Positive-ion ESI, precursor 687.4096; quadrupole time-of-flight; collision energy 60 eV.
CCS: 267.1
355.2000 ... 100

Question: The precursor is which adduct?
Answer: [2M+Na]+
Question: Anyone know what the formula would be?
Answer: C19H28N2O3
